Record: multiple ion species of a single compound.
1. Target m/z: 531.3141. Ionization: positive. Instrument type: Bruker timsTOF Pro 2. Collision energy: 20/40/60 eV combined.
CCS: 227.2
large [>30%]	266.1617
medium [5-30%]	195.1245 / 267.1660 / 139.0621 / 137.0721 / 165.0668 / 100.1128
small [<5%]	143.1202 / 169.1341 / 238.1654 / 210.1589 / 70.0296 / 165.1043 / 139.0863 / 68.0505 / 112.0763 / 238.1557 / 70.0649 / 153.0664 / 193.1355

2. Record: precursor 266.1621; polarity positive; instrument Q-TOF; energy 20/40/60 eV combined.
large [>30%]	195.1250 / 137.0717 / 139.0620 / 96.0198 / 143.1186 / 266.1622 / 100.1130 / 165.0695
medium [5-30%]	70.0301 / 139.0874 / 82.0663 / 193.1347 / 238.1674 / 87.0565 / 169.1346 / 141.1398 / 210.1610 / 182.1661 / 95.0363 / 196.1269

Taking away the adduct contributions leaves 265.1534 from 531.3141 as [2M+H]+, 265.1548 from 266.1621 as [M+H]+.
formula	C12H19N5O2
fragments	from the [2M+H]+ precursor, 195.1245 C9H15N4O+; 143.1202 C7H15N2O+; 139.0621 C5H7N4O+; 137.0721 C7H9N2O+; 100.1128 C6H14N+
smiles	CC(C)CN1CCN(C(=O)c2c[nH]nn2)C(C)C1=O
